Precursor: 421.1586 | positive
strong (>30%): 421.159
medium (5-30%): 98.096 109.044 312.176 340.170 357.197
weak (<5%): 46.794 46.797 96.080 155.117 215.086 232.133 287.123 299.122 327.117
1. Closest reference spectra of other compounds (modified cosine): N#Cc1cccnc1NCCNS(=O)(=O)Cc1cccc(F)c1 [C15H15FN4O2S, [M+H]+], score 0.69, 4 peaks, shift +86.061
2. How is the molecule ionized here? [M+H]+
3. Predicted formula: C21H25FN2O4S
4. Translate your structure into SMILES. O=C(COc1ccccc1)N1CCC(CNS(=O)(=O)Cc2cccc(F)c2)CC1
5. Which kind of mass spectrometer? Orbitrap ID-X
6. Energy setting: 20% (normalized)
